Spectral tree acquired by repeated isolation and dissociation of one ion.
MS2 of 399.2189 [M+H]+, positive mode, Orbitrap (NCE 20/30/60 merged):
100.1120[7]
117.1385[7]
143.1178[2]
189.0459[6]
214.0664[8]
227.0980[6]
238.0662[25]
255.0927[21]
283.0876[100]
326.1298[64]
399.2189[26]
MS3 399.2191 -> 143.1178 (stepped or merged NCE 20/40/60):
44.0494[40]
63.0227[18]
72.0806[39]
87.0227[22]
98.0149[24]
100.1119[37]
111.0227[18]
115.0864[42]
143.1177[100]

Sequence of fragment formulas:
C22H28FN4O2+ -(C15H13FN2O)-> C7H15N2O+
Which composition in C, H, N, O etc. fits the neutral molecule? C22H27FN4O2
What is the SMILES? CCN(CC)CCNC(=O)c1c(C)[nH]c(C=C2C(=O)Nc3ccc(F)cc32)c1C
Name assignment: Sunitinib
